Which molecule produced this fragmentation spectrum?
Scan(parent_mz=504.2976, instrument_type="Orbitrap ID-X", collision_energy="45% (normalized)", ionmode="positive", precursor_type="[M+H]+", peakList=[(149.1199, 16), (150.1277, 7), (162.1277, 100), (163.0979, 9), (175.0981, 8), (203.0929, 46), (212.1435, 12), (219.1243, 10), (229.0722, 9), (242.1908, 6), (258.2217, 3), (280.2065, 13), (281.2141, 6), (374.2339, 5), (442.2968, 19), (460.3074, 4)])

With [M+H]+ as the ion type, we get M = 504.2976 - 1.0073 = 503.2903.
Note: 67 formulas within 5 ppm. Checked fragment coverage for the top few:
C26H38FN5O4 -0.9 ppm, 98%
C20H39FN9O3P +1.1 ppm, 97%
C29H37N5O3 +1.4 ppm, 100%
C29H45NO2S2 +2.3 ppm, 85%
Formula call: C29H37N5O3 | +1.4 ppm | RDBE 14
Identify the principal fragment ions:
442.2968 C28H36N5+, loss of CH2O3
280.2065 C20H26N+, loss of C9H12N4O3
229.0722 C11H9N4O2+, loss of C18H29NO
219.1243 C11H15N4O+, loss of C18H23NO2
212.1435 C15H18N+, loss of C14H20N4O3
203.0929 C10H11N4O+, loss of C19H27NO2
163.0979 C8H11N4+, loss of C21H27NO3
162.1277 C11H16N+, loss of C18H22N4O3
149.1199 C10H15N+, loss of C19H23N4O3
Bond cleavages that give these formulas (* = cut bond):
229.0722 *C(=O)C(Cc1nc2nc(C)cc(C)n2n1)=C(*)O
219.1243 *CC(O)=C(*)Cc1nc2nc(C)cc(C)n2n1
203.0929 *C(O)=C(*)Cc1nc2nc(C)cc(C)n2n1
163.0979 *Cc1nc2nc(C)cc(C)n2n1
The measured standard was Filibuvir (C29H37N5O3), SMILES CCc1cc(CCC2(C3CCCC3)CC(O)=C(Cc3nc4nc(C)cc(C)n4n3)C(=O)O2)cc(CC)n1.
Remember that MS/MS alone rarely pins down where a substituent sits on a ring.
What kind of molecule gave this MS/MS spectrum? Organoheterocyclic compounds / Triazolopyrimidines
